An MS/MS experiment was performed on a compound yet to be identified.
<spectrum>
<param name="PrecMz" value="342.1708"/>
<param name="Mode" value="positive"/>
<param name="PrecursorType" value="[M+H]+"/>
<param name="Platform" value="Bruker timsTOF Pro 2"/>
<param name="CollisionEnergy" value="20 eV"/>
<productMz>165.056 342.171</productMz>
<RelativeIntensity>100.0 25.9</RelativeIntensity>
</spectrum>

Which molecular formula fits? C20H23NO4. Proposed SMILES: COc1cccc(C(=O)N2CCC(Oc3ccccc3)CC2)c1OC.
